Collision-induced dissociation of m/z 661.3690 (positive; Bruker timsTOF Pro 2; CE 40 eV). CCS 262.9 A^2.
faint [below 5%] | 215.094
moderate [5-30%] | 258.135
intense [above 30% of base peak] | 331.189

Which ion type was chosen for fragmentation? [2M+H]+
Molecular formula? C16H22N6O2
What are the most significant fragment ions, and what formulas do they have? 331.189 C16H23N6O2+, 258.135 C13H16N5O+
Please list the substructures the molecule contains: amide, tertiary amine, pyridine, piperidine
Connectivity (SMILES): CN(C)C(=O)CN1CCC(NC(=O)c2ccc3nncn3c2)CC1
